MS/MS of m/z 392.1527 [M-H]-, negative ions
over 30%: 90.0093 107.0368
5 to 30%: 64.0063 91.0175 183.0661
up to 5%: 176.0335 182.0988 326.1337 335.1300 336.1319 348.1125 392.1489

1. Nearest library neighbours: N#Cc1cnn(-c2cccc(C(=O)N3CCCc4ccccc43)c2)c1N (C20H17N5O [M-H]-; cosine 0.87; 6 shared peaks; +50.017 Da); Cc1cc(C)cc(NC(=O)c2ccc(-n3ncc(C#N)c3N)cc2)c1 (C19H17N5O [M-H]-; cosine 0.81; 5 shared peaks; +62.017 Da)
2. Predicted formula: C24H19N5O
3. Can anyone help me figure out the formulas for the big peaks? 107.0368 C4H3N4-; 90.0093 C4N3-; 64.0063 C3N2-
4. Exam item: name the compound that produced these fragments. 3-(5-amino-4-cyano-1H-pyrazol-1-yl)-N-{[1,1'-biphenyl]-4-yl}-N-methylbenzamide
5. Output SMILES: CN(C(=O)c1cccc(-n2ncc(C#N)c2N)c1)c1ccc(-c2ccccc2)cc1
6. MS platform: Bruker timsTOF Pro 2
7. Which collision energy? 40 eV
8. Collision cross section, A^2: 193.3
